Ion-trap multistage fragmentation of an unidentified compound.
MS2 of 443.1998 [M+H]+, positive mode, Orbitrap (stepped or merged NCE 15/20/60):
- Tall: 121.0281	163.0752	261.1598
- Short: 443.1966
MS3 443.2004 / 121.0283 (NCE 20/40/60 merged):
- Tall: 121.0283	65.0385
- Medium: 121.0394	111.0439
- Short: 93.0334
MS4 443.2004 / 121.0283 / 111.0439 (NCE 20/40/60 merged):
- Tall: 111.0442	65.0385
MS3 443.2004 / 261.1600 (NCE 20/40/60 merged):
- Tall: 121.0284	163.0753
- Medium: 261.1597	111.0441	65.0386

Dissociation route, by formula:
C22H25F2N6O2+, minus C15H20F2N6 gives C7H5O2+
C22H25F2N6O2+, minus C7H4F2N4 gives C15H21N2O2+
1. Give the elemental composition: C22H24F2N6O2
2. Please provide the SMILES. CC(C)Oc1ccc(C(=O)N2CCN(Cc3nnnn3-c3ccc(F)c(F)c3)CC2)cc1
